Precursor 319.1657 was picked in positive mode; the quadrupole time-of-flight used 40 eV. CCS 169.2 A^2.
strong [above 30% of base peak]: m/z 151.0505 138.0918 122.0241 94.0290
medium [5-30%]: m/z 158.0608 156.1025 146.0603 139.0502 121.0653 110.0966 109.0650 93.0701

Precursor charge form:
[M+H]+
Monoisotopic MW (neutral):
318.1580
Parent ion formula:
C17H23N2O4+
Q: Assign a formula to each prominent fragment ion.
151.0505 C7H7N2O2+, 122.0241 C6H4NO2+, 94.0290 C5H4NO+
Peak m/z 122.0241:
C6H4NO2+
How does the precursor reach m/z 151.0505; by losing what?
C10H16O2
Proposed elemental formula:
C17H22N2O4
Double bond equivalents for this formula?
8
Which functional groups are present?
carboxylic acid, amide, pyridine, piperidine
Identify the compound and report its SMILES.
CC(C)Oc1cccnc1C(=O)N1CCC2(CC1)CC2C(=O)O
